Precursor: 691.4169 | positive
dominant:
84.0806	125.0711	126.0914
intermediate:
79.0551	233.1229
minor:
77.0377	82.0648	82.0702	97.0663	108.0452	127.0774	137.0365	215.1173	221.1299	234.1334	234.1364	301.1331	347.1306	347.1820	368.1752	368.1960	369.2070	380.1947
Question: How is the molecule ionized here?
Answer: [2M+H]+
Question: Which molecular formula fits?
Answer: C19H27N3O3
Question: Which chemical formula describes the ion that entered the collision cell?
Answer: C38H55N6O6+
Question: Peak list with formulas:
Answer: 221.1299 C12H17N2O2+, 126.0914 C7H12NO+, 125.0711 C6H9N2O+, 97.0663 C6H9O+, 84.0806 C5H10N+, 82.0648 C5H8N+, 79.0551 C6H7+
Question: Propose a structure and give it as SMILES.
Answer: CC(=O)N1CCCCC1c1ccc(C(=O)NC2C=CC(CO)C2)n1C
Question: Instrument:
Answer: Bruker timsTOF Pro 2
Question: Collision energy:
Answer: 60 eV
Question: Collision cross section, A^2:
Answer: 256.9
